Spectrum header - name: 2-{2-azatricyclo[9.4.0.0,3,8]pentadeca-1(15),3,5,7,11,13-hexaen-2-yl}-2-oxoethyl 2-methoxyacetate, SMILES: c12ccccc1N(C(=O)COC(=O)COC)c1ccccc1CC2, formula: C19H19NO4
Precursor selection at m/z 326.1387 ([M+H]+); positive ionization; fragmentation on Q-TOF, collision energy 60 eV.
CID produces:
# mid-size peaks (5-30%)
207.104 208.112 [C15H14N+] 220.076 [C15H10NO+]
# big peaks (above 30% of base peak)
180.082 [C13H10N+] 192.082 [C14H10N+] 193.089 [C14H11N+] 206.097 [C15H12N+]
